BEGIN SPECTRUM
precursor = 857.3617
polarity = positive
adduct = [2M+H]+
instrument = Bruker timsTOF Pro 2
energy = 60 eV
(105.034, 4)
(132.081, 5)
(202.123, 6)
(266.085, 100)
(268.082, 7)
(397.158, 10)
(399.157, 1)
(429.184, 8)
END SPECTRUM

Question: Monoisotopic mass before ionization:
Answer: 428.1770
Question: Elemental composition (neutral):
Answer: C23H28N2O4S
Question: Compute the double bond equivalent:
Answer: 11
Question: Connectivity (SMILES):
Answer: COC1Cc2ccccc2N(C(=O)c2ccc(S(=O)(=O)N3CCCCC3C)cc2)C1
